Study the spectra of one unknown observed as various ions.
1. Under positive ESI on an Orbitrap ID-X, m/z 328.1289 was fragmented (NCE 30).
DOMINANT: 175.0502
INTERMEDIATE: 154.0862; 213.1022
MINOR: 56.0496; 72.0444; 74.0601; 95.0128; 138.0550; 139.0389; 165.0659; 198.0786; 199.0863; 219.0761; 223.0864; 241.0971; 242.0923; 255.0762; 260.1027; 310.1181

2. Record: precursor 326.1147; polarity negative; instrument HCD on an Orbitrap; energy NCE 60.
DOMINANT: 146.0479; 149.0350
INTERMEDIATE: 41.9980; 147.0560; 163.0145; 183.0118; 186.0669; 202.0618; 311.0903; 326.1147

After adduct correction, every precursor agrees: 327.1216 from 328.1289 as [M+H]+, 327.1220 from 326.1147 as [M-H]-.
1. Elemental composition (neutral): C17H17N3O4
2. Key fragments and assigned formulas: from the [M+H]+ precursor, 242.0923 C13H12N3O2+, 175.0502 C9H7N2O2+, 154.0862 C8H12NO2+
3. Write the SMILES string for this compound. c1(C2CN(C(=O)c3ccc4[nH]c(=O)n(C)c4c3)CCO2)ccco1
